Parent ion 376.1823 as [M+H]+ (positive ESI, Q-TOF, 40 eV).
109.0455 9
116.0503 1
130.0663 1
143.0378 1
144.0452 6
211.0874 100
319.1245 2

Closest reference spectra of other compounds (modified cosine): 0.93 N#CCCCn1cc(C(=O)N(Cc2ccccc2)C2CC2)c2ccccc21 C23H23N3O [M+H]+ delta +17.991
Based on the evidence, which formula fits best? C23H22FN3O
If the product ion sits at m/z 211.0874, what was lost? C10H12FN
Diagnostic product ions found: 109.0455 = fluorobenzyl
Proper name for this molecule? 1-(3-cyanopropyl)-N-cyclopropyl-N-[(4-fluorophenyl)methyl]-1H-indole-3-carboxamide
Molecular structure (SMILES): N#CCCCn1cc(C(=O)N(Cc2ccc(F)cc2)C2CC2)c2ccccc21
